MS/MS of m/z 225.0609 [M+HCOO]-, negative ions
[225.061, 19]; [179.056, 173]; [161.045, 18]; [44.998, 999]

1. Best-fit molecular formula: C6H12O6
2. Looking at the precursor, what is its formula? C7H13O8-
3. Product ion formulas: 179.056 C6H11O6-
4. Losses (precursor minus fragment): CH2O2 (formic acid from the adduct) to 179.056
5. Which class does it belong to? Organooxygen compounds / Alcohols and polyols
6. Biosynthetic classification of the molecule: Carbohydrates / Polyols / Cyclitols
7. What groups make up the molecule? alcohol
8. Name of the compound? inositol
9. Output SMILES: OC1C(O)C(O)C(O)C(O)C1O
10. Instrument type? Orbitrap ID-X
11. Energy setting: NCE 20
